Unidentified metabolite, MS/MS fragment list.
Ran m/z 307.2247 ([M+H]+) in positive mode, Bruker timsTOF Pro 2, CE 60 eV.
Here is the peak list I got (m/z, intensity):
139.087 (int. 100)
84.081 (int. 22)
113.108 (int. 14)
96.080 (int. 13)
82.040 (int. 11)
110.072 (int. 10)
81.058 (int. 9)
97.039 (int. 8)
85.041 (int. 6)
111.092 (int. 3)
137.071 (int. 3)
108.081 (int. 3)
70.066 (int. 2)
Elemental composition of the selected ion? C15H27N6O+
Give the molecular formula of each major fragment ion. 139.087 C7H11N2O+; 113.108 C6H13N2+; 96.080 C6H10N+; 84.081 C5H10N+; 82.040 C3H4N3+
Give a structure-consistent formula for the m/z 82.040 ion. C3H4N3+
Elemental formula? C15H26N6O
SMILES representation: CCn1ncc(CNC(=O)N2CC(N3CCCC3)CC2C)n1
Exam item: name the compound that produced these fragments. N-[(2-ethyl-2H-1,2,3-triazol-4-yl)methyl]-5'-methyl-[1,3'-bipyrrolidine]-1'-carboxamide
